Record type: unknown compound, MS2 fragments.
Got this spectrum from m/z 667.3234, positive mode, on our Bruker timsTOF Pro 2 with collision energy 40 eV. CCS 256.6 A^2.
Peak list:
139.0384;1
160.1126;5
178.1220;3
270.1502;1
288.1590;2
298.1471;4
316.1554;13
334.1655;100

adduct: [2M+H]+
formula: C18H23NO5
smiles: OC1C(O)C=C(C(=O)N2CCC(CO)(c3ccccc3)C2)CC1O
